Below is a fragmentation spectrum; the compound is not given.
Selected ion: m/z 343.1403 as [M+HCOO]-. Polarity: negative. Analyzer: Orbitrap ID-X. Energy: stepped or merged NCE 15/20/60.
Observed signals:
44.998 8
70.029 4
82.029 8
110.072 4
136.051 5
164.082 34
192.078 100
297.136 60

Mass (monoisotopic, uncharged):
298.1430
Peak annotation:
297.136 C16H17N4O2-; 192.078 C9H10N3O2-; 164.082 C8H10N3O-; 136.051 C6H6N3O-; 110.072 C5H8N3-; 82.029 C4H4NO-; 70.029 C3H4NO-
Parent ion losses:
CH2O2 (formic acid from the adduct) to 297.136
Predicted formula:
C16H18N4O2
What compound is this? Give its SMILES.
Cc1n[nH]c(C)c1NC(=O)C1CC(=O)N(c2ccccc2)C1
